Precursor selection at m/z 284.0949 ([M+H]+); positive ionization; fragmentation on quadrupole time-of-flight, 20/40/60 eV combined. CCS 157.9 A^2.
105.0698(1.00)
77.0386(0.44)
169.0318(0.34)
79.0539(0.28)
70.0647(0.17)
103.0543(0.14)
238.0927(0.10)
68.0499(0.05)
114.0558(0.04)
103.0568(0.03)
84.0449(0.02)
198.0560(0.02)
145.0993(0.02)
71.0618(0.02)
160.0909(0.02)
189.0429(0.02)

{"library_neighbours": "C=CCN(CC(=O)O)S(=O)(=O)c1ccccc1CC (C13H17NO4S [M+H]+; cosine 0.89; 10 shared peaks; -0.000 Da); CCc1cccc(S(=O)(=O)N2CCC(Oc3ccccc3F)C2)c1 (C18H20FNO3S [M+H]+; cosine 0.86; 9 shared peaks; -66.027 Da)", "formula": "C13H17NO4S", "groups": "carboxylic acid; sulfonamide; benzene ring", "smiles": "C=CCN(CC(=O)O)S(=O)(=O)c1ccc(C)c(C)c1"}
